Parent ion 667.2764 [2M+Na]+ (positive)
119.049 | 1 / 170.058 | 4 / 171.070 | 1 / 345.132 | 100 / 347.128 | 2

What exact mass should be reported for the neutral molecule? 322.1430
Which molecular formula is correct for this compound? C18H18N4O2
Which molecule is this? 3-methyl-N-{2-[(5-phenyl-1,2,4-oxadiazol-3-yl)amino]ethyl}benzamide
Which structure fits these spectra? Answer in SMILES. Cc1cccc(C(=O)NCCNc2noc(-c3ccccc3)n2)c1
Instrument: Bruker timsTOF Pro 2
CE: 60 eV
CCS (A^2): 257.9
